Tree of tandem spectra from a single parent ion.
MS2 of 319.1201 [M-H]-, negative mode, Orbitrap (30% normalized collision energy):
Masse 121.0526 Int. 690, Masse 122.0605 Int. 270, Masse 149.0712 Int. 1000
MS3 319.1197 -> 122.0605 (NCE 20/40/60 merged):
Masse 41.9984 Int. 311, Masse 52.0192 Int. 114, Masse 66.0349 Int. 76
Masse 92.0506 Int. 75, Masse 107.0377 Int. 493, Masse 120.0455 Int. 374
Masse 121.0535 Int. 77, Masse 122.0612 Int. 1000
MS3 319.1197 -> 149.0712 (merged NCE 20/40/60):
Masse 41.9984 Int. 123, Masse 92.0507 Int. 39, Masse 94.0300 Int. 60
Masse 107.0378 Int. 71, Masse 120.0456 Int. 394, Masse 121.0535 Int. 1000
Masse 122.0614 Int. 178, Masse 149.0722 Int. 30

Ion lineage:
C18H15N4O2- -(C10H6N2O)-> C8H9N2O-
Formula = C18H16N4O2
Smiles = O=C(Cn1nc(C2CC2)ccc1=O)Nc1cccc2ncccc12
